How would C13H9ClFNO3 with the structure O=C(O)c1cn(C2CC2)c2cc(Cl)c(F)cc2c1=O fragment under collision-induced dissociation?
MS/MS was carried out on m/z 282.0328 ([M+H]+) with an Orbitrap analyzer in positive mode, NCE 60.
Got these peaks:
41.0384:100 53.0019:10 55.0176:8 196.0319:8 172.0554:7 54.0098:7 173.0634:5 161.0632:5 201.0580:4 168.0007:3 242.0011:3 282.0322:3 180.0007:2 236.0274:2
